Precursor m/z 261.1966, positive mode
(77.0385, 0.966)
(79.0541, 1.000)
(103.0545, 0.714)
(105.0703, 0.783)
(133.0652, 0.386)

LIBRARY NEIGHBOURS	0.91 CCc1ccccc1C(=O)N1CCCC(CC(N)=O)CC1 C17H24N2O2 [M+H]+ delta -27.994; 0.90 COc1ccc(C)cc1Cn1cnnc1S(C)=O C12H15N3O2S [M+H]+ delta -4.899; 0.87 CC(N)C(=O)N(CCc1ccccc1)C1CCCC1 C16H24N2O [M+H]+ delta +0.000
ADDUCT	[M+H]+
CANDIDATE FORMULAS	C16H24N2O (+1.8 ppm), C13H25FN2O2 (-2.6 ppm), C14H29O2P (-4.6 ppm), C9H21FN8 (+7.7 ppm); 5 CHNOPSFCl formulas within 10 ppm
FORMULA	C16H24N2O
PRECURSOR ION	C16H25N2O+
SMILES	O=C(c1ccc(CC)cc1)N1CCCC(C(C)N)C1
NAME	1-[1-(4-ethylbenzoyl)piperidin-3-yl]ethan-1-amine
INSTRUMENT	Bruker timsTOF Pro 2
COLLISION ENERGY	60 eV
CCS	166.9
